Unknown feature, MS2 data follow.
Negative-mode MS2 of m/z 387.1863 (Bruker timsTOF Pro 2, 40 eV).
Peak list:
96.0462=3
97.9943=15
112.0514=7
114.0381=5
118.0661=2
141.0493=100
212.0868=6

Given [M-H]-, one obtains M = 387.1863 + 1.0073 = 388.1936 Da.
Taking C20H28N4O2S from the 87 candidates at 10 ppm (+0.7 ppm error, RDBE 9).
Main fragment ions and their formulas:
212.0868 C9H14N3OS-, loss of C11H13NO
141.0493 C6H9N2S-, loss of C14H18N2O2
114.0381 C5H8NS-, loss of C15H19N3O2
97.9943 C3H2N2S-, loss of C17H25N2O2
Confirmed: CCCc1cnc(NC(=O)N(C)CC2(O)CCN(Cc3ccccc3)C2)s1 (C20H28N4O2S).
